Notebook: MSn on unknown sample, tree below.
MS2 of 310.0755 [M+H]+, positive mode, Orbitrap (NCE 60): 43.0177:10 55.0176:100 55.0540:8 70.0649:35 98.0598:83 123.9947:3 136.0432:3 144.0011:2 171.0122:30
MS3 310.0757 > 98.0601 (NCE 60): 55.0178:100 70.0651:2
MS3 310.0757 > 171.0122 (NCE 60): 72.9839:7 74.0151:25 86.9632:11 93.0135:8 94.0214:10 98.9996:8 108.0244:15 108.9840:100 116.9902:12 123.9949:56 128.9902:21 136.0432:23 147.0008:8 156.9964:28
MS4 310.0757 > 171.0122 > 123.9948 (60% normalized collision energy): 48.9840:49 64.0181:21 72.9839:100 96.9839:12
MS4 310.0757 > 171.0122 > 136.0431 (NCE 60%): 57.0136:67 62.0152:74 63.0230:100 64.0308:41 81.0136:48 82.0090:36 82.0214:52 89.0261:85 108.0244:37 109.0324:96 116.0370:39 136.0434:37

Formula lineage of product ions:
C14H14ClFN3O2+ -(C9H6ClFN2O)-> C5H8NO+
C14H14ClFN3O2+ -(C7H9NO2)-> C7H5ClFN2+ -(CH2FN)-> C6H3ClN+
C14H14ClFN3O2+ -(C7H9NO2)-> C7H5ClFN2+ -(Cl)-> C7H5FN2+
FORMULA	C14H13ClFN3O2
SMILES	O=C1CCCC(Cc2nc(-c3ccc(Cl)cc3F)no2)N1
